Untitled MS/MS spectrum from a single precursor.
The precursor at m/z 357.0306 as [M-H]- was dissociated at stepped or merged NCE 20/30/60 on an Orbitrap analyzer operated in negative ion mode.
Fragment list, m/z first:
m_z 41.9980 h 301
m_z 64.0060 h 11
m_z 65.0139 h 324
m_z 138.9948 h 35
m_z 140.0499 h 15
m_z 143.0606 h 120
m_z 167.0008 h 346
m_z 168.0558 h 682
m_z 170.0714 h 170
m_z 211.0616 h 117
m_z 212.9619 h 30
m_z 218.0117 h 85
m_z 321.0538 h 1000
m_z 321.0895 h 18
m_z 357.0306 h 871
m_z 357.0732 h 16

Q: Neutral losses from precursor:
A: ClH (hydrogen chloride) to 321.0538
Q: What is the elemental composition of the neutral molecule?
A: C17H12Cl2N4O
Q: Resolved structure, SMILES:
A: O=C(NN=Cc1cn[nH]c1-c1ccccc1)c1ccc(Cl)cc1Cl
